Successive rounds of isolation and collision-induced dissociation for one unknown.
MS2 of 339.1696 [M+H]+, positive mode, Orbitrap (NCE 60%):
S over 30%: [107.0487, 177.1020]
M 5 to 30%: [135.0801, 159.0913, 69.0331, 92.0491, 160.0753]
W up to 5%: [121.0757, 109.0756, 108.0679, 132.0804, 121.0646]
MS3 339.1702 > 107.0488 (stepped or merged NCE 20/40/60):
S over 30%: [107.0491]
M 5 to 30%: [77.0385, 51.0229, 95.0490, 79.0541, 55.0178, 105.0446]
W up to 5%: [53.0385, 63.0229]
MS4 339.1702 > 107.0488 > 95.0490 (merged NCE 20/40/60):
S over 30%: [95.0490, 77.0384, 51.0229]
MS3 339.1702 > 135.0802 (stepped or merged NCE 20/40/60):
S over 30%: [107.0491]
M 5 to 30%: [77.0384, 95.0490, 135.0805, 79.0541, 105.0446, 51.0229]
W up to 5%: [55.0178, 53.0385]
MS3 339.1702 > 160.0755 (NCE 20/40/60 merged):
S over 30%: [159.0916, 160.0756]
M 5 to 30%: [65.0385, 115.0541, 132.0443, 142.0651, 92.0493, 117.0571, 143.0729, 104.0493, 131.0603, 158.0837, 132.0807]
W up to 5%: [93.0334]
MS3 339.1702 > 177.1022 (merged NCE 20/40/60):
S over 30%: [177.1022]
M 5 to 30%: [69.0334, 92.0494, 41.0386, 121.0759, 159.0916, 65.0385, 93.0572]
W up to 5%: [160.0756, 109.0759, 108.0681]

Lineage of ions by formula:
C20H23N2O3+ -(C13H16N2O2)-> C7H7O+ -(C)-> C6H7O+
C20H23N2O3+ -(C11H12N2O2)-> C9H11O+
C20H23N2O3+ -(C10H13NO2)-> C10H10NO+
C20H23N2O3+ -(C10H10O2)-> C10H13N2O+
Formula	C20H22N2O3
Smiles	CCOc1ccc(CC(=O)Nc2cccc(N3CCCC3=O)c2)cc1
